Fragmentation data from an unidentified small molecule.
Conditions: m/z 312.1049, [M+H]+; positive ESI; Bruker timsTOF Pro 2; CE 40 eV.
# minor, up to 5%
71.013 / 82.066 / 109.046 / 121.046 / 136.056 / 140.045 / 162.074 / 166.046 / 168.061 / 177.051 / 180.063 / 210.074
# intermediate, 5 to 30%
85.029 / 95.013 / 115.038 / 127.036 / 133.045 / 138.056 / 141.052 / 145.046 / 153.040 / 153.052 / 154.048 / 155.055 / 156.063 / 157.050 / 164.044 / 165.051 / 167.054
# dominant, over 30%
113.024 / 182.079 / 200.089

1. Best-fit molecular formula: C15H15F2NO4
2. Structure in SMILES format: C1(C(=O)O)CC1C(=O)N1CCOC(c2ccc(F)c(F)c2)C1
3. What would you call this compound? 2-[2-(3,4-difluorophenyl)morpholine-4-carbonyl]cyclopropane-1-carboxylic acid
